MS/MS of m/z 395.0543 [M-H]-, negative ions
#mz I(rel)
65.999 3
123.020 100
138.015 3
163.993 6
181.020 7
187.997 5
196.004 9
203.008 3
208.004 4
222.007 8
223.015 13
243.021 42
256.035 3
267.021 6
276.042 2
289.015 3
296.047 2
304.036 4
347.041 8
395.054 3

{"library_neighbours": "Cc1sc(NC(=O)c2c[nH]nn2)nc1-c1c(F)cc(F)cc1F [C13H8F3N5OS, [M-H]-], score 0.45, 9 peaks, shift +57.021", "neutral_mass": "396.0616", "candidate_formulas": "C15H11F3N6O2S (-0.1 ppm), C17H12N6O4S (-6.3 ppm), C17H10ClFN8O (-8.7 ppm); 231 CHNOPSFCl formulas within 10 ppm", "formula": "C15H11F3N6O2S", "fragments": "243.021 C10H6F3N2S-; 196.004 C9H4F2NS-; 123.020 C5H3N2O2-", "groups": "amide, benzene ring, thiazole, aryl fluoride", "smiles": "c1(NC(=O)c2cn(CC(N)=O)nn2)nc(-c2c(F)cc(F)cc2F)c(C)s1", "instrument": "Bruker timsTOF Pro 2", "collision_energy": "20/40/60 eV combined", "ccs": "195.9"}
